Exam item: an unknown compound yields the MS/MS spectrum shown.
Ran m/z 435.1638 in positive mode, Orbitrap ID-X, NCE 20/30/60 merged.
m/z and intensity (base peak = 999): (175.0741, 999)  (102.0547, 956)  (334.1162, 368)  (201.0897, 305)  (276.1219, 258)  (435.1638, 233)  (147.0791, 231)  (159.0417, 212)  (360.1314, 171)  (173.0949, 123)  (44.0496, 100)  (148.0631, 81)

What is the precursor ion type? [M+H]+
Give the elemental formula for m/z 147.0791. C8H9N3+
What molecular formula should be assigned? C21H21F3N4O3
Deduced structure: C(Nc1ccc2nc(C)c(=O)n(CCNC(=O)CO)c2c1)c1cccc(C(F)(F)F)c1
